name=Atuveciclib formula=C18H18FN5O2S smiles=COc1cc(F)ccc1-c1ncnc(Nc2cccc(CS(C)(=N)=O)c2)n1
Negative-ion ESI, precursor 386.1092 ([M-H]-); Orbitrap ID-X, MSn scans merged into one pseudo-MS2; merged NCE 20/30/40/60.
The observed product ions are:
41.014 (5), 65.003 (3), 66.009 (3), 116.014 (8), 117.046 (3), 130.053 (7), 131.061 (70), 136.020 (26), 156.057 (6) C9H6N3-, 169.052 (15) C9H5N4-, 265.078 (3), 307.099 (6) C17H12FN4O-, 308.107 (88) C17H13FN4O-, 322.109 (7), 386.107 (100) C18H17FN5O2S-
